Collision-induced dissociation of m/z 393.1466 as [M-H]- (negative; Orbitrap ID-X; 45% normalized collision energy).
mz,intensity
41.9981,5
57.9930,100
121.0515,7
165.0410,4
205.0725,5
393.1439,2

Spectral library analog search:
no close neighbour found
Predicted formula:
C20H19FN6O2
Fragment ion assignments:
205.0725 C9H9N4O2-; 121.0515 C5H5N4-; 57.9930 CNO2-
Into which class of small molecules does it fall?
Organoheterocyclic compounds > Quinolines and derivatives > Haloquinolines
What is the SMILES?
c1cc2nc(CNC3C4CN(c5ncc(C(=O)NO)cn5)CC43)ccc2cc1F
Identified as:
Nanatinostat
